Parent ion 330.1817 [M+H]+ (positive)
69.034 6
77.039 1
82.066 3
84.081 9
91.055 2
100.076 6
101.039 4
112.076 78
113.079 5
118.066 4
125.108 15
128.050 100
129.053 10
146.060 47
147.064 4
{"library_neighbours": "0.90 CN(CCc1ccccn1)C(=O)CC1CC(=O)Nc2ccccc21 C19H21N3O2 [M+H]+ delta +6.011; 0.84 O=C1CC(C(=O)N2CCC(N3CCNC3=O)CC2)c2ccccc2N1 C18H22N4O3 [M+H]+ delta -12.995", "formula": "C18H23N3O3", "precursor_ion": "C18H24N3O3+", "fragments": "146.060 C9H8NO+, 128.050 C9H6N+, 112.076 C6H10NO+", "rdbe": "9", "groups": "amide, lactam, benzene ring", "smiles": "CN(CCN1CCCC1=O)C(=O)CC1CC(=O)Nc2ccccc21", "instrument": "Bruker timsTOF Pro 2", "collision_energy": "60 eV", "ccs": "171.8"}
